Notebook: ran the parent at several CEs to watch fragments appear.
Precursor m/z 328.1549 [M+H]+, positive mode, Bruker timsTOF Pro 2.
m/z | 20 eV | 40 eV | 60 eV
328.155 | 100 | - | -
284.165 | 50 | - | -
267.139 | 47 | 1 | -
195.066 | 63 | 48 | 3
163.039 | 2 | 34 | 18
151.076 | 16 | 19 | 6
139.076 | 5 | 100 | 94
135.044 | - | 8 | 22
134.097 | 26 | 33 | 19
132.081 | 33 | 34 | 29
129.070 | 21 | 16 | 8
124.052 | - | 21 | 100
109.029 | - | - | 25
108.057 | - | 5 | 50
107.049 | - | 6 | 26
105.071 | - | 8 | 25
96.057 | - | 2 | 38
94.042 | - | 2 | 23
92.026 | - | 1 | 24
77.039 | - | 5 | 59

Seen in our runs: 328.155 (C19H22NO4+) tops the low-energy scan, 124.052 (C7H8O2+) tops the high-energy scan.
State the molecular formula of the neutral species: C19H21NO4. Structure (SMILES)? COc1cc(OC)cc(C(C(=O)O)N2CCc3ccccc3C2)c1.
